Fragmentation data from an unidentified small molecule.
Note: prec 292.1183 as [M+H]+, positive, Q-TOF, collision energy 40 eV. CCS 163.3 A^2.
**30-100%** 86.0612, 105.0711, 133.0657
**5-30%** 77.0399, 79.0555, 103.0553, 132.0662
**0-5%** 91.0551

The [M+H]+ assignment implies a neutral mass of 292.1183 - 1.0073 = 291.1110 Da.
27 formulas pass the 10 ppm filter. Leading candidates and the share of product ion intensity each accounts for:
C8H17N7O3S -1.2 ppm, 100%
C15H17NO5 +1.2 ppm, 100%
C9H18N5O4P +4.8 ppm, 100%
Parsimony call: C15H17NO5 (+1.2 ppm, RDBE 8) beats C8H17N7O3S, which covers the fragments equally but needs more heteroatom kinds.
Explained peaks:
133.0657 C9H9O+, loss of C6H9NO4
132.0662 C5H10NO3+, loss of C10H8O2
105.0711 C8H9+, loss of C7H9NO5
86.0612 C4H8NO+, loss of C11H10O4
77.0399 C6H5+, loss of C9H13NO5; phenyl
For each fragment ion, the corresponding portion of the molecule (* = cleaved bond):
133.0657 *C1COc2ccccc2C1
132.0662 *N1CCOCC1C(=O)O
86.0612 *C1COCCN1*
77.0399 *c1ccccc1*
Verdict: 4-(3,4-dihydro-2H-1-benzopyran-3-carbonyl)morpholine-3-carboxylic acid, formula C15H17NO5, SMILES O=C(O)C1COCCN1C(=O)C1COc2ccccc2C1.
Note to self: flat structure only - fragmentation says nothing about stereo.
